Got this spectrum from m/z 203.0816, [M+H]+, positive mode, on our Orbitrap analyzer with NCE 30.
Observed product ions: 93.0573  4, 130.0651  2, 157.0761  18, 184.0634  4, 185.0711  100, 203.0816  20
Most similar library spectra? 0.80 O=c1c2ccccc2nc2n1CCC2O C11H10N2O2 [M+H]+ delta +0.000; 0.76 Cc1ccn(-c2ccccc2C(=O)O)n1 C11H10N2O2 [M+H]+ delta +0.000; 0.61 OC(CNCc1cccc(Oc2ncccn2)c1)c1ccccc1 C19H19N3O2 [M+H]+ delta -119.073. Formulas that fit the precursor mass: C11H10N2O2 (+0.5 ppm), C8H14ClF3 (+3.5 ppm), C6H13F3N2S (-4.1 ppm), C6H11ClN6 (+4.7 ppm). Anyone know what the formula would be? C11H10N2O2. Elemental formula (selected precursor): C11H11N2O2+. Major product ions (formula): 185.0711 C11H9N2O+, 184.0634 C11H8N2O+, 157.0761 C10H9N2+, 93.0573 C6H7N+. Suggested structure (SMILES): O=C(O)c1cccn1Cc1ccncc1. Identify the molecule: 1-(pyridin-4-ylmethyl)-1H-pyrrole-2-carboxylic acid.
